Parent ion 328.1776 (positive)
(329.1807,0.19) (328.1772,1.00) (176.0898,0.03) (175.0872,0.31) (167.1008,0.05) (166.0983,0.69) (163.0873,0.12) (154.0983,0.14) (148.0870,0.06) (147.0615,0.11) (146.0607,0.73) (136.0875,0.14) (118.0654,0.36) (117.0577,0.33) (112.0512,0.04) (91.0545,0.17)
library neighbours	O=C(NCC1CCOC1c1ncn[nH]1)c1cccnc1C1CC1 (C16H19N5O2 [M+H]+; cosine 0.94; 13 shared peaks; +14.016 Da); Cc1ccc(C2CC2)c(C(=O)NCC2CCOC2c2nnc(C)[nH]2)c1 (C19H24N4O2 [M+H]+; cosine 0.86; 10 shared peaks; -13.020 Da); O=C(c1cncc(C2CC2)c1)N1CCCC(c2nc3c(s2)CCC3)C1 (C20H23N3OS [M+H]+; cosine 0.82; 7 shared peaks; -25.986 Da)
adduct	[M+H]+
neutral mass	327.1695
formula	C17H21N5O2
precursor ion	C17H22N5O2+
fragments	175.0872 C10H11N2O+, 166.0983 C8H12N3O+, 146.0607 C9H8NO+, 118.0654 C8H8N+, 117.0577 C8H7N+
smiles	c1cnc(C2CC2)c(C(=O)NCC2CCOC2c2nnc(C)[nH]2)c1
instrument	Bruker timsTOF Pro 2
collision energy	20/40/60 eV combined
ccs	181.0
